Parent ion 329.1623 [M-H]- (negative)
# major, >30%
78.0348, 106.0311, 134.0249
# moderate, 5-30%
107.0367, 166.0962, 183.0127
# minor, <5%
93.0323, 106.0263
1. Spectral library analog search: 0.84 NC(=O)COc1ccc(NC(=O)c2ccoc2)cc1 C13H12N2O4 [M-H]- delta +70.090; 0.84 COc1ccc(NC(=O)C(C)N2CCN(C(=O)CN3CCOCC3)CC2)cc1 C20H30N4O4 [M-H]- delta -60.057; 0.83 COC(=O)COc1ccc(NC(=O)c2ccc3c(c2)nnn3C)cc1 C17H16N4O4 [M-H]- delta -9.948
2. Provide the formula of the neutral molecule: C17H22N4O3
3. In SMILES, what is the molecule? Cc1noc(COc2ccc(NC(=O)CCC3CCNC3)cc2)n1
4. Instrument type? Bruker timsTOF Pro 2
5. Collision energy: 60 eV
6. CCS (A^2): 186.2
